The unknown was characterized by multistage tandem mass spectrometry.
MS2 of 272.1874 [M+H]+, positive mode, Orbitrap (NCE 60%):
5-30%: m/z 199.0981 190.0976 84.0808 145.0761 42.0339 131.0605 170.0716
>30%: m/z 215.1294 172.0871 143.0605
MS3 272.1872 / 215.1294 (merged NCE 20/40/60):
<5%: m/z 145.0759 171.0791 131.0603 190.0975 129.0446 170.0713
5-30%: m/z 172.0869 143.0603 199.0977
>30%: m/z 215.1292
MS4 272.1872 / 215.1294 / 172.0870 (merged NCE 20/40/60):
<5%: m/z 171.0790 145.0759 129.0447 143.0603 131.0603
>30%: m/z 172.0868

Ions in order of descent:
C15H22N5+, minus C3H7N gives C12H15N4+, minus C2H5N gives C10H10N3+
Give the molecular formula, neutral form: C15H21N5
Structure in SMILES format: CN1CCN(c2nc(N(C)C)c3ccccc3n2)CC1
